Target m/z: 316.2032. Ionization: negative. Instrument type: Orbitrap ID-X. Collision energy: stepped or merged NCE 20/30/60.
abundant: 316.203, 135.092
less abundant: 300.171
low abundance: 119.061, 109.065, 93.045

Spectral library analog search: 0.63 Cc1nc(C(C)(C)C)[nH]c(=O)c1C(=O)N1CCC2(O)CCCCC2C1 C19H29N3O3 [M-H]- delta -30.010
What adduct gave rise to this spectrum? [M-H]-
Possible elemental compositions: C18H27N3O2 (+0.5 ppm), C13H28ClN7 (+3.2 ppm), C13H27F4N3O (+4.6 ppm); 7 CHNOPSFCl formulas within 5 ppm
Provide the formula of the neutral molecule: C18H27N3O2
What's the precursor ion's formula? C18H26N3O2-
Which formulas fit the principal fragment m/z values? 300.171 C17H22N3O2-; 135.092 C8H11N2-
Which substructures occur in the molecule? amide; pyridine
Structure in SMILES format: c1(C(C)C)cncc(NC(=O)C2CCC(C(=O)N(C)C)CC2)c1
